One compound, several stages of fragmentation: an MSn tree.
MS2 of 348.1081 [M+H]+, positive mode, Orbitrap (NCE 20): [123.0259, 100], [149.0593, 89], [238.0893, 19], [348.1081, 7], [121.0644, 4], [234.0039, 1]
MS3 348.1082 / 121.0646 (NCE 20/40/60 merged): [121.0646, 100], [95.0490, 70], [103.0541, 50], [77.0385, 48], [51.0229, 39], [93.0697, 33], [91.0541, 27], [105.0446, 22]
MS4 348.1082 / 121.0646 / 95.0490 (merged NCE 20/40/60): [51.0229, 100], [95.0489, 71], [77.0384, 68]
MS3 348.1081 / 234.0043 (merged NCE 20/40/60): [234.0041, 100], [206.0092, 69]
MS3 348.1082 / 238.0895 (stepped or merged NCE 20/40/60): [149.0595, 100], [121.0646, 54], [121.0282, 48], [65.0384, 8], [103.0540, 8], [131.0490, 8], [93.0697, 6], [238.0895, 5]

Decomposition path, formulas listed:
C18H22NO2S2+, minus C10H13NOS2 gives C8H9O+, minus C2H2 gives C6H7O+
C18H22NO2S2+, minus C6H6S gives C12H16NO2S+
- Molecular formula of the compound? C18H21NO2S2
- SMILES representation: CCOc1ccccc1C(=O)N1CCSC(c2cccs2)CC1
